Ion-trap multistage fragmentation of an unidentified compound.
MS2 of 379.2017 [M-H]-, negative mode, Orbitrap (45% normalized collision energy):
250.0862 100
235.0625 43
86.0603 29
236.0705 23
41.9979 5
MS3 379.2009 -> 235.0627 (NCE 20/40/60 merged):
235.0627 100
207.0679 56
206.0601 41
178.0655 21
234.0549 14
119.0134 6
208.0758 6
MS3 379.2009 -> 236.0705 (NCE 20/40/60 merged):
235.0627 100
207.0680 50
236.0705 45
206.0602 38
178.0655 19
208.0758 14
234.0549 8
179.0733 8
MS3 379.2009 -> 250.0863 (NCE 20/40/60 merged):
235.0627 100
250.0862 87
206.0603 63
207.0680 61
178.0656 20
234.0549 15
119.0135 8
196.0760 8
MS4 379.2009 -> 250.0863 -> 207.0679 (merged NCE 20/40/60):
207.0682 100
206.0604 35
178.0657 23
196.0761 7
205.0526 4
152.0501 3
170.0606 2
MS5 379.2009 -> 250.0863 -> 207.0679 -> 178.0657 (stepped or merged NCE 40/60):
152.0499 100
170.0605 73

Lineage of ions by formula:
C23H27N2O3- -(C7H15NO)-> C16H12NO2- -(C2H3O)-> C14H9NO- -(CHO)-> C13H8N-
{"formula": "C23H28N2O3", "name": "N-[2-(4-ethoxy-3-methoxyphenyl)-2-(1H-indol-3-yl)ethyl]butanamide", "smiles": "c1(OCC)ccc(C(CNC(=O)CCC)c2c[nH]c3ccccc23)cc1OC"}
